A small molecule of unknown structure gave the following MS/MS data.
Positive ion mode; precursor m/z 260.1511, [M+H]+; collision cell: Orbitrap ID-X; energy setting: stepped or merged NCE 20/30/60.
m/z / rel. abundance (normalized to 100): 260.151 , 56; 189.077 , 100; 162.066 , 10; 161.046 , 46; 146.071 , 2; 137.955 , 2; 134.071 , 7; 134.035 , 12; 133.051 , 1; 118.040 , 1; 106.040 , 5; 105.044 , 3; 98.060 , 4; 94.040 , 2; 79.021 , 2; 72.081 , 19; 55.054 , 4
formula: C13H17N5O
rdbe: 8
groups: amide, pyrrolidine, pyrazole
smiles: CCn1cc(-c2[nH]ncc2C(=O)N2CCCC2)cn1
